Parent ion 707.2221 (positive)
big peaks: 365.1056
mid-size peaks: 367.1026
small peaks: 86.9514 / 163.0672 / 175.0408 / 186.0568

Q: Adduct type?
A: [2M+Na]+
Q: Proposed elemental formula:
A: C14H19FN4O3S
Q: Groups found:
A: methoxy; sulfonamide; benzene ring; aryl fluoride
Q: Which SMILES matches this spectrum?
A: CCC(CS(=O)(=O)Nc1nnn(-c2ccc(F)cc2)c1C)OC
Q: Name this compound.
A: N-[1-(4-fluorophenyl)-5-methyl-1H-1,2,3-triazol-4-yl]-2-methoxybutane-1-sulfonamide
Q: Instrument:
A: Bruker timsTOF Pro 2
Q: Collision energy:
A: 20/40/60 eV combined
Q: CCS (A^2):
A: 263.9
